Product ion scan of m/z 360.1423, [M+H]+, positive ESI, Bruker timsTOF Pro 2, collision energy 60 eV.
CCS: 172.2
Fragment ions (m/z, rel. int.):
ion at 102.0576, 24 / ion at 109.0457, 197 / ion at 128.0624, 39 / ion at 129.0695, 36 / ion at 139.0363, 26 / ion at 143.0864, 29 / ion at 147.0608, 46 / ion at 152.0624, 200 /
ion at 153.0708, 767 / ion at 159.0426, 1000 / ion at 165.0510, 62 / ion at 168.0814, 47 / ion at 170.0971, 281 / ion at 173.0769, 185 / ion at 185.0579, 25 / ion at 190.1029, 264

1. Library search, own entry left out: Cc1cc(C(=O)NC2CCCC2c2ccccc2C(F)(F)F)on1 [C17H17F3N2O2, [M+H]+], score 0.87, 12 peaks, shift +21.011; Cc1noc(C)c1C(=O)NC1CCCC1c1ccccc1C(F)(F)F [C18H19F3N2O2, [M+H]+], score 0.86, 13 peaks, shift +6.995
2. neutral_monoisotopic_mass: 359.1344
3. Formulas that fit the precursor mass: C9H23Cl2N9O2 (-0.4 ppm), C17H20F3NO4 (+1.6 ppm), C16H18FN7S (+6.1 ppm), C9H26N7O2PS2 (+6.5 ppm), C20H25NOS2 (-7.6 ppm); 71 CHNOPSFCl formulas within 10 ppm
4. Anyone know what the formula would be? C17H20F3NO4
5. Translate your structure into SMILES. COC(C)(C(=O)O)C(=O)NC1CCCC1c1ccccc1C(F)(F)F
